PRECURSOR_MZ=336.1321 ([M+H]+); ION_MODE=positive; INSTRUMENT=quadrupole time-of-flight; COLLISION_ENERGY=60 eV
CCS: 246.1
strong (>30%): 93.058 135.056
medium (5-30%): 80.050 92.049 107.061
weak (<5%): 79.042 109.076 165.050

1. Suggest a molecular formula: C17H16F3N3O
2. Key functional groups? urea, benzene ring, pyridine, trifluoromethyl
3. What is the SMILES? O=C(NCc1cccnc1)NC1(C(F)(F)F)CCc2ccccc21
